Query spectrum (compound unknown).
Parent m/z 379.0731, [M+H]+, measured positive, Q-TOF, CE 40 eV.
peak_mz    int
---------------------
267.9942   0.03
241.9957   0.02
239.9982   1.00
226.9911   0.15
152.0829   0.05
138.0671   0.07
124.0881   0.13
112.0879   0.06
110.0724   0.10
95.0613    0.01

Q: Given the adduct [M+H]+, what is the neutral mass? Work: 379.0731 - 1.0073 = 378.0658 Da.
Accurate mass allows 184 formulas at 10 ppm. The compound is C17H16Cl2N4O2 (+2.1 ppm, 11 rings plus double bonds).
With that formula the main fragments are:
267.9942 C12H8Cl2NO2+, loss of C5H9N3
239.9982 C11H8Cl2NO+, loss of C6H9N3O
124.0881 C6H10N3+, loss of C11H7Cl2NO2
112.0879 C5H10N3+, loss of C12H7Cl2NO2
110.0724 C5H8N3+, loss of C12H9Cl2NO2
Give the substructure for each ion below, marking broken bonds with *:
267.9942 *C(=O)COc1c(Cl)cc(Cl)c2ccc(C)nc12
239.9982 *COc1c(Cl)cc(Cl)c2ccc(C)nc12
112.0879 *Nc1cc(C)nn1C
110.0724 *Nc1cc(C)nn1C
Identified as 2-[(5,7-dichloro-2-methylquinolin-8-yl)oxy]-N-(1,3-dimethyl-1H-pyrazol-5-yl)acetamide (C17H16Cl2N4O2); SMILES: Cc1ccc2c(Cl)cc(Cl)c(OCC(=O)Nc3cc(C)nn3C)c2n1
